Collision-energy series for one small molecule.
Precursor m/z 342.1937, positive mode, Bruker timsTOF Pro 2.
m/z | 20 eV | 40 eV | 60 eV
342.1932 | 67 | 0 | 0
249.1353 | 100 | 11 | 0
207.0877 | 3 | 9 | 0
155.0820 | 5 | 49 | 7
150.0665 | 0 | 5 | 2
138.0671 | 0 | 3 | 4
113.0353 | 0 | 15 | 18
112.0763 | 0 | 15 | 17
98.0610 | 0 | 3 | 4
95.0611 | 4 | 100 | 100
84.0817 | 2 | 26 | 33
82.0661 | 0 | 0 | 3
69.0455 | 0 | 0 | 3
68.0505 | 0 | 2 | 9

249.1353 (C12H17N4O2+) rules the low-energy spectrum, and 95.0611 (C5H7N2+) rules the high-energy one.
Which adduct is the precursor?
[M+H]+
Which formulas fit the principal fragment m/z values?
249.1353 C12H17N4O2+; 155.0820 C7H11N2O2+; 113.0353 C4H5N2O2+; 112.0763 C6H10NO+; 95.0611 C5H7N2+; 84.0817 C5H10N+
So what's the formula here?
C18H23N5O2
Connectivity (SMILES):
C(=O)(NCCc1cn[nH]c1)N(C)C1CCCN(c2ccccc2)C1=O
What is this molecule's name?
1-methyl-1-(2-oxo-1-phenylpiperidin-3-yl)-3-[2-(1H-pyrazol-4-yl)ethyl]urea
